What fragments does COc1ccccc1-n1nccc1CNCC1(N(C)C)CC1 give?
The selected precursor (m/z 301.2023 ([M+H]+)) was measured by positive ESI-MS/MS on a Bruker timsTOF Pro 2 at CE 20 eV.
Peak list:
70.065 114 C4H8N+
86.097 54 C5H12N+
98.097 999 C6H12N+
100.113 53 C6H14N+
114.115 24 C6H14N2+
187.087 809 C11H11N2O+
244.145 23 C14H18N3O+
256.145 101 C15H18N3O+
301.203 303 C17H25N4O+
